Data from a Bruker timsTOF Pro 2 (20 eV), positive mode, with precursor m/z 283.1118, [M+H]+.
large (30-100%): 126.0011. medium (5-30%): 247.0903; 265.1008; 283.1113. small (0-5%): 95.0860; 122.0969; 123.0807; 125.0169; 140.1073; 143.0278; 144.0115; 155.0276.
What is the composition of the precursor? C13H19N2O3S+. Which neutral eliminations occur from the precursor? H2O (water) to 265.1008, H4O2 (two waters) to 247.0903. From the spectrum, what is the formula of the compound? C13H18N2O3S. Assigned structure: Cc1nc(C(=O)N2CCCCC2CCC(=O)O)cs1.
